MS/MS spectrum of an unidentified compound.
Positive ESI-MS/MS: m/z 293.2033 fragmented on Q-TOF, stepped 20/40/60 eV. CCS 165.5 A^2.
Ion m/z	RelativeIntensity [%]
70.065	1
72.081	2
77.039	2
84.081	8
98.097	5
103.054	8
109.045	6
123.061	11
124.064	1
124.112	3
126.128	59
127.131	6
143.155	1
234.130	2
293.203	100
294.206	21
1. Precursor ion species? [M+H]+
2. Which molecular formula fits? C17H25FN2O
3. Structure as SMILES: CCCN1CCC(NC(=O)CCc2ccccc2F)CC1
